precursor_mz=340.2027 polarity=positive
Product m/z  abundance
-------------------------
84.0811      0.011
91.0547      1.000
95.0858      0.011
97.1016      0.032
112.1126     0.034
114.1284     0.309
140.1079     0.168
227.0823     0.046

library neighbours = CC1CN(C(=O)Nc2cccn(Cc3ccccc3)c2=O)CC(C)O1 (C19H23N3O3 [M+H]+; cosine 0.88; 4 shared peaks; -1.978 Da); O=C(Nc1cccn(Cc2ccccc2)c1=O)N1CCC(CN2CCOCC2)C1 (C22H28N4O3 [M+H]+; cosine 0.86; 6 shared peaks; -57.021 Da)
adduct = [M+H]+
formula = C20H25N3O2
precursor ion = C20H26N3O2+
diagnostic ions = 91.0547 = benzyl/tropylium
smiles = CCC1CCCCN1C(=O)Nc1cccn(Cc2ccccc2)c1=O
instrument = Bruker timsTOF Pro 2
collision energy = 40 eV
ccs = 186.8
